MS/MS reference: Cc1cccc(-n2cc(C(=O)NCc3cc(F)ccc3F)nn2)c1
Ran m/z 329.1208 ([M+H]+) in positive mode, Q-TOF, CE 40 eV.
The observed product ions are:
[272.0886; 0.033 / 252.0828; 0.028 / 229.0695; 0.034 / 174.0790; 0.027 / 160.0755; 0.037 / 158.0603; 0.142 / 146.0841; 0.042 / 145.0764; 0.036 / 132.0810; 0.150 / 130.0651; 0.096 / 127.0358; 1.000 (C7H5F2+) / 117.0576; 0.180 / 107.0295; 0.026 (C7H4F+) / 105.0700; 0.029 / 101.0201; 0.036 / 91.0544; 0.075 (C7H7+)]
Collision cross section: 182.9
